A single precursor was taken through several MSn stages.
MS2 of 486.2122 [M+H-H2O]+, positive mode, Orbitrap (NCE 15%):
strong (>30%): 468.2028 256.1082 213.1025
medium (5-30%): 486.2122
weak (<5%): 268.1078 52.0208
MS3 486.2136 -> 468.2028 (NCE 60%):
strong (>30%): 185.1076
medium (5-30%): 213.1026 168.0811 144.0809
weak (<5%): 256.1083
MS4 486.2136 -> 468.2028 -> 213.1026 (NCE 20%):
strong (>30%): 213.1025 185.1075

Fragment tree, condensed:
C27H28N5O4+ -(H2O)-> C27H26N5O3+ -(C14H13N3O2)-> C13H13N2O+
FORMULA: C27H29N5O5
CLASS: Benzodiazines
NP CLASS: Alkaloids; Anthranilic acid alkaloids; Quinazoline alkaloids
SMILES: CC(C)C1(O)NC(=O)C(CC2(O)c3ccccc3N3C(=O)C(C)(C)NC32)n2c1nc1ccccc1c2=O
NAME: Scequinadoline I
